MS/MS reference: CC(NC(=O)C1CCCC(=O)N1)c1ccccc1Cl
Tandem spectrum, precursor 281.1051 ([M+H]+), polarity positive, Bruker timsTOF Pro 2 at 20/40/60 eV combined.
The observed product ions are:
70.0651 ... 4 | 77.0387 ... 40 | 98.0601 ... 65 | 102.0470 ... 3 | 103.0544 ... 88 | 139.0314 ... 100 | 143.0820 ... 68 | 281.1057 ... 5
CCS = 169.9
